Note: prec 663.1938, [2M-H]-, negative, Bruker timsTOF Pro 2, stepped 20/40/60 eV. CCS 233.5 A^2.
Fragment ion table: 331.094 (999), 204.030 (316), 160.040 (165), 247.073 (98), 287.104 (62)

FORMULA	C16H16N2O6
SMILES	C(=O)(O)CC1CN(C(=O)c2ccc3c(c2)C(=O)N(C)C3=O)CCO1
